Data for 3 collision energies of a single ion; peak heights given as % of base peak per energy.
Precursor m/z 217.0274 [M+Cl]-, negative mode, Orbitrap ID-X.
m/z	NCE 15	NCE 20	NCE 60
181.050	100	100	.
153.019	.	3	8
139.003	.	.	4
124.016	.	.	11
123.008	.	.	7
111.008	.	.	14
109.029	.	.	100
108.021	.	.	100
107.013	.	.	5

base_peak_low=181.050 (C9H9O4-); base_peak_high=108.021 (C6H4O2-)
{"fragments": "181.050 C9H9O4-, 124.016 C6H4O3-, 109.029 C6H5O2-, 108.021 C6H4O2-", "formula": "C9H10O4", "name": "Ethyl 3,4-dihydroxybenzoate", "smiles": "CCOC(=O)c1ccc(O)c(O)c1"}
